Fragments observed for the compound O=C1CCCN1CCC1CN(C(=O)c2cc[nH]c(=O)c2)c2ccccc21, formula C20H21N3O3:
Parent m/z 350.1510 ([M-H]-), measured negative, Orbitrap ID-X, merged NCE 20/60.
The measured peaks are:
high, over 30%	350.151 [C20H20N3O3-]
mid, 5 to 30%	41.998 [CNO-] / 84.045 [C4H6NO-] / 93.022 [C5H3NO-] / 94.029 [C5H4NO-] / 116.050 [C8H6N-] / 237.066 [C14H9N2O2-]
low, up to 5%	66.035 [C4H4N-] / 96.009 / 109.017 / 122.024 [C6H4NO2-] / 209.071 [C13H9N2O-] / 235.051
